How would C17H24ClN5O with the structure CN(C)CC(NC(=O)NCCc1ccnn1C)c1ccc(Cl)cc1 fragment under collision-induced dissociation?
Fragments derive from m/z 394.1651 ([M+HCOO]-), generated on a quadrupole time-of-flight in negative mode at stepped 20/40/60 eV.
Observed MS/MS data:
abundant, above 30% of base peak:
152.0274 240.0912 348.1603
less abundant, 5-30%:
111.0012 195.0335 303.1032 394.1640
CCS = 200.5
